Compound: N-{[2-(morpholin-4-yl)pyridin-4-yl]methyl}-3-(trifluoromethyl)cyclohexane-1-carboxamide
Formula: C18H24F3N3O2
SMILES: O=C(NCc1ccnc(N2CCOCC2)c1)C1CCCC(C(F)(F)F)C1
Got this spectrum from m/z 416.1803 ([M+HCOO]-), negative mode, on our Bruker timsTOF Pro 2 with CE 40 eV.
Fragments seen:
High | 370.1765
Mid | 282.1618	310.1571
Low | 218.0928	241.0982
Collision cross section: 196.9
